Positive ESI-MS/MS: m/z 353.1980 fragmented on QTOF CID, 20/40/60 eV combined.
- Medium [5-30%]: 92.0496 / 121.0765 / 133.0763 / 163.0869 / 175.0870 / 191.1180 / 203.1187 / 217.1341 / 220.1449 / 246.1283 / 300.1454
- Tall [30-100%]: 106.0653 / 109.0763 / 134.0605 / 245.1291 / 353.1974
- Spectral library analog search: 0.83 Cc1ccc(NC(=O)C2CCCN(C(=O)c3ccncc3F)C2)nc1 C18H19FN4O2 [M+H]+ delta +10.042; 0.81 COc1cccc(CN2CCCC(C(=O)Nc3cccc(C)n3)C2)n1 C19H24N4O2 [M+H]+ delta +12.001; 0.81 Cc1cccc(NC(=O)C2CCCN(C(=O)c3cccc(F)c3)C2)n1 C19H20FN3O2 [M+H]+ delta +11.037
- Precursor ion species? [M+H]+
- Candidate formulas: C20H24N4O2 (+2.3 ppm), C15H25ClN8 (+4.7 ppm), C15H30FN2O4P (-5.7 ppm), C13H21FN10O (+6.6 ppm); 40 CHNOPSFCl formulas within 10 ppm
- Provide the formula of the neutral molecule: C20H24N4O2
- Fragmentation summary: 245.1291 C14H17N2O2+; 217.1341 C13H17N2O+; 134.0605 C8H8NO+; 109.0763 C6H9N2+; 106.0653 C7H8N+
- Enter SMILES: Cc1cccnc1NC(=O)C1CCCN(Cc2ccc(C(N)=O)cc2)C1
